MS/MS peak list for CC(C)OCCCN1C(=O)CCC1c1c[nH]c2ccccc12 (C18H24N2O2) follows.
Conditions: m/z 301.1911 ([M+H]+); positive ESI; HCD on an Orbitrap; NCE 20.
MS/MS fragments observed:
- BIG PEAKS (>30%): 241.1336
- MID-SIZE PEAKS (5-30%): 126.0912	142.0861	301.1915	259.1444
- SMALL PEAKS (<5%): 184.1332	213.1023
